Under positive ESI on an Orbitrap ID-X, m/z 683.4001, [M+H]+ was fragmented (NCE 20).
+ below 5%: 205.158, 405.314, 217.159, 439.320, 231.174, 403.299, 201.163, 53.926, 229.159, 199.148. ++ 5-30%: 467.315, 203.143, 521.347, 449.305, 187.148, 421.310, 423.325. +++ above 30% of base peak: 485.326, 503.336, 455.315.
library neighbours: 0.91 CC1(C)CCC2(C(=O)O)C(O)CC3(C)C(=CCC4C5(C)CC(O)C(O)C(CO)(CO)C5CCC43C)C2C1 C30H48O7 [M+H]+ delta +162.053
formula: C36H58O12
rdbe: 8
class: Steroids and steroid derivatives
smiles: CC1(C)CCC2(C(=O)O)C(O)CC3(C)C(=CCC4C5(C)CC(O)C(OC6OC(CO)C(O)C(O)C6O)C(CO)(CO)C5CCC43C)C2C1
